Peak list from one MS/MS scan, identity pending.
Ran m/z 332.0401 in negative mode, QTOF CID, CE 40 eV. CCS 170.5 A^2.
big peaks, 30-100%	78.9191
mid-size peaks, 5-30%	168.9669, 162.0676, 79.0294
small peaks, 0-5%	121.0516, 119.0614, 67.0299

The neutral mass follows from [M-H]- as 332.0401 + 1.0073 = 333.0474 Da.
Allowing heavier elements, C15H16BrN3O fits at -0.9 ppm (RDBE 9).
With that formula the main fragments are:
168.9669 C7H6Br-, loss of C8H9N3O
162.0676 C8H8N3O-, loss of C7H7Br
79.0294 C4H3N2-, loss of C11H12BrNO
78.9191 Br-, loss of C15H15N3O; bromide
Cleavage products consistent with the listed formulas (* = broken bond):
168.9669 *Cc1ccc(Br)cc1
162.0676 *C(C)(C)NC(=O)c1ccnnc1
79.0294 *c1ccnnc1
So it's CC(C)(Cc1ccc(Br)cc1)NC(=O)c1ccnnc1, which fits C15H16BrN3O.
